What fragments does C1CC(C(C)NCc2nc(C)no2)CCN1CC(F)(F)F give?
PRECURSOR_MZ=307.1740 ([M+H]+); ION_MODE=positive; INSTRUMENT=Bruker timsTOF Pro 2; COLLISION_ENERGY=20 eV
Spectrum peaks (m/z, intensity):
ProductMz	124.112	192.100	194.116	223.142	307.175
Abundance	5.5	19.0	100.0	28.4	8.0
CCS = 161.1
